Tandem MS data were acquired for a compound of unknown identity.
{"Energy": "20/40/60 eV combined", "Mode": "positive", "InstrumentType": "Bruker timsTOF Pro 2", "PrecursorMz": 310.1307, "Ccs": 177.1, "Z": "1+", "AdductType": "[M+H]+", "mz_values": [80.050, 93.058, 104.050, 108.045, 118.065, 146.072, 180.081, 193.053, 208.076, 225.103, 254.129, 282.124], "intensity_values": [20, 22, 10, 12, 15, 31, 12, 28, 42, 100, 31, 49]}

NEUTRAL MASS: 309.1226
PRECURSOR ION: C16H16N5O2+
FRAGMENTS: 208.076 C14H10NO+, 93.058 C6H7N+, 80.050 C5H6N+
FORMULA: C16H15N5O2
RDBE: 12
GROUPS: amide; benzene ring
SMILES: c1(Oc2ccccc2NC(=O)Cn2cnnn2)ccc(C)cc1
NAME: N-[2-(4-methylphenoxy)phenyl]-2-(1H-1,2,3,4-tetrazol-1-yl)acetamide
